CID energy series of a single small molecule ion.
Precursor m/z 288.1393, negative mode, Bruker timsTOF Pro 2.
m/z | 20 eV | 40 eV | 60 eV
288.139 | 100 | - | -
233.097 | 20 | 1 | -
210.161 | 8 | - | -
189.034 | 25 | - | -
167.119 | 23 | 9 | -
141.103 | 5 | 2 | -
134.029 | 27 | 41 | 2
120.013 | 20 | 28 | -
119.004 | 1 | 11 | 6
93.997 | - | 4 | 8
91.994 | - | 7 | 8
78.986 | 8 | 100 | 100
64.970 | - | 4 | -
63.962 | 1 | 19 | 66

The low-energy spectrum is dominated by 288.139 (C12H22N3O3S-), the high-energy spectrum by 78.986 (CH3O2S-).
Ionized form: [M-H]-
What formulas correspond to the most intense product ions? 233.097 C9H17N2O3S-; 189.034 C6H9N2O3S-; 167.119 C9H15N2O-; 134.029 C4H8NO2S-; 120.013 C3H6NO2S-; 119.004 C3H5NO2S-; 78.986 CH3O2S-; 63.962 O2S-
State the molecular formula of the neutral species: C12H23N3O3S
Proposed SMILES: CC1CCN(C(=O)NCCS(=O)(=O)NC2CC2)CC1
